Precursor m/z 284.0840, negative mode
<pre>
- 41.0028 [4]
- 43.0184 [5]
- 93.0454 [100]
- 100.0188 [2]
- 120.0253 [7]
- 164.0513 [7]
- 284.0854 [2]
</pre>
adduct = [M-H]-
candidate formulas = C15H12FN3O2 (-0.3 ppm), C7H14ClF2N7O (-1.3 ppm), C12H16ClF4N (+1.9 ppm), C12H13F2N3O3 (-4.3 ppm), C10H12F5N3O (+4.3 ppm); 15 CHNOPSFCl formulas within 5 ppm
formula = C15H12FN3O2
rdbe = 11
smiles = O=C(Nc1cccnc1)C1CC(c2ccc(F)cc2)=NO1
instrument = Orbitrap ID-X
collision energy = stepped or merged NCE 20/30/60
